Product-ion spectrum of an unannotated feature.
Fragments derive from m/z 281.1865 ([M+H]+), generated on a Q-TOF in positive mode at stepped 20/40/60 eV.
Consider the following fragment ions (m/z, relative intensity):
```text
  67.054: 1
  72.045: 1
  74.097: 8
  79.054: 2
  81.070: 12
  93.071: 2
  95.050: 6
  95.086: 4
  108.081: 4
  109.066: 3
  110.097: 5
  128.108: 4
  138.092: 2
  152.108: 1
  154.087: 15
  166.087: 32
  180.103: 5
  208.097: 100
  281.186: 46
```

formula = C15H24N2O3
smiles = CCN(CC)C(=O)CCN1C(=O)C2CCCCC2C1=O
